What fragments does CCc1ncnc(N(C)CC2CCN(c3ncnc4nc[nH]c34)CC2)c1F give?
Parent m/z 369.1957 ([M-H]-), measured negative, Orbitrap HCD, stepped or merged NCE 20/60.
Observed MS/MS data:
m/z интенсивность отнесение
117.0452 2 C7H5N2-
134.0465 3
134.0716 7
146.0463 5
154.0777 100
179.0251 5
214.1090 4 C11H12N5-
369.1952 86 C18H22FN8-
